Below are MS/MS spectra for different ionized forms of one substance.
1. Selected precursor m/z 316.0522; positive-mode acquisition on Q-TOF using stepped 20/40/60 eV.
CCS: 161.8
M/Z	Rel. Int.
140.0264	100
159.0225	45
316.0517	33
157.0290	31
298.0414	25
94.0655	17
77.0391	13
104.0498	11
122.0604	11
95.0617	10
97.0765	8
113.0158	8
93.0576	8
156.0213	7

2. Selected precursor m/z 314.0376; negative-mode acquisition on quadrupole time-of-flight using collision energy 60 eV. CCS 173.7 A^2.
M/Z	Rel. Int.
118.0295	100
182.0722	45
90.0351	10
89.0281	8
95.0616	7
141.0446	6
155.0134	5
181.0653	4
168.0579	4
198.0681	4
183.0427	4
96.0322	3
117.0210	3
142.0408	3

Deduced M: 315.0449 from 316.0522 as [M+H]+, 315.0449 from 314.0376 as [M-H]-.
Top-ranked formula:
C12H14ClN3O3S
Major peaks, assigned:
from the [M+H]+ precursor, 298.0414 C12H13ClN3O2S+, 159.0225 C5H7N2O2S+, 140.0264 C7H7ClN+, 94.0655 C6H8N+, 77.0391 C6H5+
Structure, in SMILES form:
Cc1nc(S(=O)(=O)Nc2cccc(CO)c2Cl)cn1C
